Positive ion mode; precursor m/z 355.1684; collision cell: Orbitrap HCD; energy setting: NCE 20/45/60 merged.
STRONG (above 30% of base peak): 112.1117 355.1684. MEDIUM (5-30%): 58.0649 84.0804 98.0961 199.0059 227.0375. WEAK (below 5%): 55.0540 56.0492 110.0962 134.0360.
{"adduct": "[M+H]+", "formula": "C17H26N2O4S", "smiles": "CCN1CCCC1CNC(=O)c1cc(S(=O)(=O)CC)ccc1OC", "name": "Sultopride"}
